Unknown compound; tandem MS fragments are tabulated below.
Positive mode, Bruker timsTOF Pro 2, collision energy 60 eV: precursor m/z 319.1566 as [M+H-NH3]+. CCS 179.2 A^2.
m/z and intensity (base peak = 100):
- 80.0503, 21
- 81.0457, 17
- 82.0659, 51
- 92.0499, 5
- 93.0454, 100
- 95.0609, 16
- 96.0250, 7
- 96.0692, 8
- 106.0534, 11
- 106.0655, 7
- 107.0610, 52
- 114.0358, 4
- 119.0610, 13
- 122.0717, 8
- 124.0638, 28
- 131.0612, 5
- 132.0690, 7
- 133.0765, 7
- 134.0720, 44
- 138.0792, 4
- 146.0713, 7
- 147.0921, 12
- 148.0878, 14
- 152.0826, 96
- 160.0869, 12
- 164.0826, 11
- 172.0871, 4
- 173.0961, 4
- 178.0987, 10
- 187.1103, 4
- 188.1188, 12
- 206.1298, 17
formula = C19H21N5O
name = [(4-{[(1-methyl-3-phenyl-1H-pyrazol-4-yl)methyl]amino}phenyl)methyl]urea
smiles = Cn1cc(CNc2ccc(CNC(N)=O)cc2)c(-c2ccccc2)n1
